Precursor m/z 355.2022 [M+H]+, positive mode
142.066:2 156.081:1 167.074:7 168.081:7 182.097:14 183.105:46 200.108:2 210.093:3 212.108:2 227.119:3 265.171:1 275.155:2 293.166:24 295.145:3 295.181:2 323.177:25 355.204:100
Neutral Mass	354.1943
Candidate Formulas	C21H26N2O3 (+1.6 ppm), C17H22N8O (+9.2 ppm), C26H26O (-9.7 ppm); 46 CHNOPSFCl formulas within 10 ppm
Formula	C21H26N2O3
Precursor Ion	C21H27N2O3+
Rdbe	10
Name	2-cyclopropyl-N-[(4-methoxyoxan-4-yl)methyl]-6-methylquinoline-4-carboxamide
Smiles	COC1(CNC(=O)c2cc(C3CC3)nc3ccc(C)cc23)CCOCC1
Instrument	Bruker timsTOF Pro 2
Collision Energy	stepped 20/40/60 eV
Ccs	192.2
